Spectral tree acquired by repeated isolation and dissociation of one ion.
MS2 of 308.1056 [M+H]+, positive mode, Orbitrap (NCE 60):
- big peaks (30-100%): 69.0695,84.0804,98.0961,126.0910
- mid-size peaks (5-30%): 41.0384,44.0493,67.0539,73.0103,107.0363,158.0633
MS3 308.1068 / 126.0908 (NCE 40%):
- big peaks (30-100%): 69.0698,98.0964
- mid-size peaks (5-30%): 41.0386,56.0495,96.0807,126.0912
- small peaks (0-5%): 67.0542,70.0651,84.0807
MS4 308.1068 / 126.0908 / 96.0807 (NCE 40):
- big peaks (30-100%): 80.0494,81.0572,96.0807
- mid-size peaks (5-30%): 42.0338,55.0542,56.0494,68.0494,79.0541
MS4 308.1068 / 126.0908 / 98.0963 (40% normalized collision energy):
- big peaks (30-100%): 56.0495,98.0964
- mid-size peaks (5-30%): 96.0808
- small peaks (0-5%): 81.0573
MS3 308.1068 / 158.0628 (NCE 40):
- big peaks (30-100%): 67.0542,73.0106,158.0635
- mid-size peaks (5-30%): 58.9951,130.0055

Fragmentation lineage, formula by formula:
C14H18N3O3S+, minus C7H6N2O2S gives C7H12NO+, minus CH2O gives C6H10N+
C14H18N3O3S+, minus C7H6N2O2S gives C7H12NO+, minus CO gives C6H12N+
C14H18N3O3S+, minus C7H6N2O2 gives C7H12NOS+
formula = C14H17N3O3S
smiles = Cc1occc1-c1nnc(SCC2CCCN(C)C2=O)o1
